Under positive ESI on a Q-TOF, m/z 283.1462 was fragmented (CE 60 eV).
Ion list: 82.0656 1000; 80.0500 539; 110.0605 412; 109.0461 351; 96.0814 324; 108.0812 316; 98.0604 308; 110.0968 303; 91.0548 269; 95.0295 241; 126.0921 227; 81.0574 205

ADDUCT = [M+H]+
NEUTRAL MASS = 282.1380
FRAGMENTS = 110.0605 C6H8NO+; 109.0461 C7H6F+; 96.0814 C6H10N+; 82.0656 C5H8N+; 80.0500 C5H6N+
FORMULA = C14H19FN2O3
RDBE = 6
GROUPS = amide, alcohol, tertiary amine, benzene ring, piperidine, aryl fluoride
SMILES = N1(CCOc2ccccc2F)CCCC(O)(C(N)=O)C1
NAME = 1-[2-(2-fluorophenoxy)ethyl]-3-hydroxypiperidine-3-carboxamide
